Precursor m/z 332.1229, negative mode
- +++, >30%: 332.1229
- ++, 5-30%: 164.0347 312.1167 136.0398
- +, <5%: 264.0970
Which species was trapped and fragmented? [M-H]-. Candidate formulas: C14H18F3N3O3 (+0.5 ppm), C8H19F3N7O2P (+3.5 ppm), C9H22ClF2N7S (-3.7 ppm); 26 CHNOPSFCl formulas within 5 ppm. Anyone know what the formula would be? C14H18F3N3O3. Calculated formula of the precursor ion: C14H17F3N3O3-. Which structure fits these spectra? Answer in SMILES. CC(NC(=O)c1ccoc1)C(=O)N1CCN(CC(F)(F)F)CC1. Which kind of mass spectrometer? Orbitrap ID-X. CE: NCE 20.
